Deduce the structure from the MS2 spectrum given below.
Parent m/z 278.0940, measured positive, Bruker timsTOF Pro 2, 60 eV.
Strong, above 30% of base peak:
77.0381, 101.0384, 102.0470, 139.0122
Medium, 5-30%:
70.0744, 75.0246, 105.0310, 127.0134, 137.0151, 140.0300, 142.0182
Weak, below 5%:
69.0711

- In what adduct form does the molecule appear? [M+H-CH3OH]+
- Molecular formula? C16H20ClNO3
- Which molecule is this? methyl 3-(4-chlorophenyl)-3-(cyclopentylformamido)propanoate
- Translate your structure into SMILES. C(=O)(CC(NC(=O)C1CCCC1)c1ccc(Cl)cc1)OC
